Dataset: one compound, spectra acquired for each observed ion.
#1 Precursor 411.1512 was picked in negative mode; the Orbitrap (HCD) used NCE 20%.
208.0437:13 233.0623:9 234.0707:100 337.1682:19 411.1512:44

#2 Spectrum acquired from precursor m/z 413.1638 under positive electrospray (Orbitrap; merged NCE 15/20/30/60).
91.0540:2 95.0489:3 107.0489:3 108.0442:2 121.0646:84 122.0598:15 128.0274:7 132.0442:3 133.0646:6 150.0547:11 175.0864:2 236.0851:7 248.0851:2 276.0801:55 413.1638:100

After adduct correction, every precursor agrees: 412.1585 from 411.1512 as [M-H]-; 412.1565 from 413.1638 as [M+H]+.
Elemental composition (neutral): C21H24N4O3S. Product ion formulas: from the [M+H]+ precursor, 276.0801 C13H14N3O2S+, 150.0547 C8H8NO2+, 128.0274 C4H6N3S+, 122.0598 C7H8NO+, 121.0646 C8H9O+. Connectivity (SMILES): c1(Cc2ccc(OC)cc2)nnc(SCC(=O)Nc2ccc(OCC)cc2)n1C.
